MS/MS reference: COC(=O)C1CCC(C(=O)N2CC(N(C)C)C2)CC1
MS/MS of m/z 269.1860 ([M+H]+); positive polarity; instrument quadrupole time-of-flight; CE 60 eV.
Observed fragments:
**MAJOR (over 30%)** 81.0708 [C6H9+] 79.0555 [C6H7+]
**MODERATE (5 to 30%)** 77.0392 [C6H5+] 84.0814 [C5H10N+] 85.0772 [C4H9N2+]
**MINOR (up to 5%)** 86.0849 [C4H10N2+]
